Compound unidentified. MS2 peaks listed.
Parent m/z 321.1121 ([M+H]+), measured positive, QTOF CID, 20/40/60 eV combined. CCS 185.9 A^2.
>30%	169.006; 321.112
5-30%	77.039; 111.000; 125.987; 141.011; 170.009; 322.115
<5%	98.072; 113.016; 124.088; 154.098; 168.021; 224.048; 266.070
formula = C15H17ClN4O2
smiles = COc1cc(C(=O)N2CC(n3nc(C)nc3C)C2)ccc1Cl
